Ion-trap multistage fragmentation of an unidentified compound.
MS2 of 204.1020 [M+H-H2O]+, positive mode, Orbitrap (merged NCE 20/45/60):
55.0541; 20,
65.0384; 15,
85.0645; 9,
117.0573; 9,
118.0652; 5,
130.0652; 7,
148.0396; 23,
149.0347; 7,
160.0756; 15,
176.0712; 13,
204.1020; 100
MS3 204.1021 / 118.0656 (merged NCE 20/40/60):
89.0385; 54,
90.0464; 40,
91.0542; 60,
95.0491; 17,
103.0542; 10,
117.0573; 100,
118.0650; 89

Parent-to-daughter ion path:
C12H14NO2+, minus C4H6O2 gives C8H8N+
Q: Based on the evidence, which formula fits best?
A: C12H15NO3
Q: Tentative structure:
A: c1(C(=O)O)ccc(N2CCC(O)CC2)cc1
